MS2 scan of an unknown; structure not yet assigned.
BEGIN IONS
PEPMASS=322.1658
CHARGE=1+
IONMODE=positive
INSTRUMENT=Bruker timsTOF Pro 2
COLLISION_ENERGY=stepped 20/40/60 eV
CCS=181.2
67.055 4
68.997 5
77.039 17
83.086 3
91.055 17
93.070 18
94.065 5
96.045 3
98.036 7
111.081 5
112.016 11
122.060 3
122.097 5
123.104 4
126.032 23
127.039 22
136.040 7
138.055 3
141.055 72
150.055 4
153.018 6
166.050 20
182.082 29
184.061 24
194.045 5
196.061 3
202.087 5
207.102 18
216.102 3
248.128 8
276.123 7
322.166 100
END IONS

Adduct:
[M+H]+
Neutral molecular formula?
C17H23NO5
Identify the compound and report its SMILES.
CCOC1CC(N(C)C(=O)c2cc(=O)c(OC)co2)C12CCC2
